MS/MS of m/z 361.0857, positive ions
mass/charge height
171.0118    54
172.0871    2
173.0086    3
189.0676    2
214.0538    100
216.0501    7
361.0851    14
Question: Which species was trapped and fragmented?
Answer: [M+H-CH3OH]+
Question: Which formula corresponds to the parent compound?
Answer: C18H20N2O6S
Question: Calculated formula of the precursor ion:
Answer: C17H17N2O5S+
Question: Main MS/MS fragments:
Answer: 214.0538 C9H12NO3S+; 171.0118 C7H7O3S+
Question: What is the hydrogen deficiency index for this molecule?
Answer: 10
Question: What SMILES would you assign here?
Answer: COC(=O)c1ccccc1NC(=O)CN(C)S(=O)(=O)c1ccc(OC)cc1
Question: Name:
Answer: methyl 2-[2-(N-methyl-4-methoxybenzenesulfonamido)acetamido]benzoate
Question: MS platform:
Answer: Bruker timsTOF Pro 2
Question: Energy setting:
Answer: 20 eV
Question: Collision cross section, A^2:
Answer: 179.7
